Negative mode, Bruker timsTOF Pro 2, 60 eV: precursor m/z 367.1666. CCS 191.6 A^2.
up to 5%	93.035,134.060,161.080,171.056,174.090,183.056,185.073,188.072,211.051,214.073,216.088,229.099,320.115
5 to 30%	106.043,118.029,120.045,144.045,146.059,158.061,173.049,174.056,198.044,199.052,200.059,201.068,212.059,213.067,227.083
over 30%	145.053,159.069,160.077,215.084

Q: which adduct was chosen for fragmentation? [M-H]-. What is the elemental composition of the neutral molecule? C21H24N2O4. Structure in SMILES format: c1cc2c(cc1C(=O)N(CCO)Cc1ccccc1OC)NC(=O)C2(C)C.
